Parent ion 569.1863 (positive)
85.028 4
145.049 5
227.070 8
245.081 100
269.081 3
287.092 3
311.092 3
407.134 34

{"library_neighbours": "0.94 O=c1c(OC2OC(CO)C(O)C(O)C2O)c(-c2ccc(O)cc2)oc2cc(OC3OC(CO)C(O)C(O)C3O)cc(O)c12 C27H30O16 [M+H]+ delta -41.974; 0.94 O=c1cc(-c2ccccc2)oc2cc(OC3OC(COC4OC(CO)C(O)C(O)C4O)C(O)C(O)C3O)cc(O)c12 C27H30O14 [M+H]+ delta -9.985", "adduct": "[M+H]+", "candidate_formulas": "C21H37N4O8PS2 (0.0 ppm), C26H32O14 (-0.3 ppm), C18H33ClF4N8O2S2 (-0.4 ppm), C22H30F5N6O2PS (-3.3 ppm), C24H22F6N8O2 (+3.6 ppm); 347 CHNOPSFCl formulas within 5 ppm", "formula": "C26H32O14", "fragments": "407.134 C20H23O9+, 245.081 C14H13O4+, 227.070 C14H11O3+, 145.049 C6H9O4+, 85.028 C4H5O2+", "rdbe": "11", "np_class": "Shikimates and Phenylpropanoids; Stilbenoids; Monomeric stilbenes", "name": "Mulberroside A", "smiles": "OCC1OC(Oc2cc(O)cc(C=Cc3ccc(OC4OC(CO)C(O)C(O)C4O)cc3O)c2)C(O)C(O)C1O", "reported_from": "Morus alba, Morus nigra, Morus lhou", "instrument": "Orbitrap ID-X", "collision_energy": "NCE 15%"}
